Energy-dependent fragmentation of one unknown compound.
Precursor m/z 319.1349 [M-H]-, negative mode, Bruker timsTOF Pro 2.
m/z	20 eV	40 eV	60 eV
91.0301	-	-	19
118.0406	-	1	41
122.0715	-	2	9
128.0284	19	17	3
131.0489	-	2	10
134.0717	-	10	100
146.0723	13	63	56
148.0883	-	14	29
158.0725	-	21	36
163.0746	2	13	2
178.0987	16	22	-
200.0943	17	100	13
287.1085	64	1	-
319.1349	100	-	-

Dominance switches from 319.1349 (C14H19N6OS-) to 134.0717 (C7H8N3-) across the collision energy range.
{"fragments": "287.1085 C13H15N6S-, 178.0987 C9H12N3O-, 158.0725 C9H8N3-, 148.0883 C8H10N3-, 146.0723 C8H8N3-, 134.0717 C7H8N3-, 128.0284 C4H6N3S-, 118.0406 C6H4N3-", "formula": "C14H20N6OS", "smiles": "C1C(OC)CC(c2nc(C3CC3)n[nH]2)N1c1nc(CC)ns1"}
